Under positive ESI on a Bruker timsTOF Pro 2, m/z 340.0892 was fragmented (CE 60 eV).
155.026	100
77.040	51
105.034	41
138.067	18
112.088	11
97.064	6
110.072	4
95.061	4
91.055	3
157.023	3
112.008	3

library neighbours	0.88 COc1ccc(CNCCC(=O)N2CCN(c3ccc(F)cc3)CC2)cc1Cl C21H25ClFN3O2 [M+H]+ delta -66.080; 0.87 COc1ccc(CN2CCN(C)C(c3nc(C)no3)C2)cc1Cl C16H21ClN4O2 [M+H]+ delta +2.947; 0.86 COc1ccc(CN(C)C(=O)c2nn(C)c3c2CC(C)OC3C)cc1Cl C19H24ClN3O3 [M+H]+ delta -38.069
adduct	[M+H]+
formula	C15H18ClN3O2S
diagnostic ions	91.055 = benzyl/tropylium, 77.040 = phenyl
smiles	COc1ccc(CSCC(=O)Nc2cc(C)nn2C)cc1Cl
name	2-{[(3-chloro-4-methoxyphenyl)methyl]sulfanyl}-N-(1,3-dimethyl-1H-pyrazol-5-yl)acetamide
